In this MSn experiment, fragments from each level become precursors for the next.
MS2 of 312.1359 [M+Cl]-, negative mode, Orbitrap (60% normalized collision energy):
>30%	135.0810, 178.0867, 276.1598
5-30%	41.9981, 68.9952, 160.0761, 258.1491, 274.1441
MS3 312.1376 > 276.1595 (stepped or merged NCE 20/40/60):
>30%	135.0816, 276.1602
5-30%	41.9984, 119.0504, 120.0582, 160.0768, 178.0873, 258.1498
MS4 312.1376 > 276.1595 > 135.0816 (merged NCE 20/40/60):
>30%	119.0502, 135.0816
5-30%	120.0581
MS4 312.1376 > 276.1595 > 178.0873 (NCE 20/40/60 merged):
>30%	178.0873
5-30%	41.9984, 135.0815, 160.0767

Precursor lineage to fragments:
C16H23ClNO3- -(ClH)-> C16H22NO3- -(C7H11NO2)-> C9H11O-
C16H23ClNO3- -(ClH)-> C16H22NO3- -(C6H10O)-> C10H12NO2-
What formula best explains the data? C16H23NO3
Annotation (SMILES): c1cc(C(C)C)cc(O)c1C(=O)NC1CCCCC1O
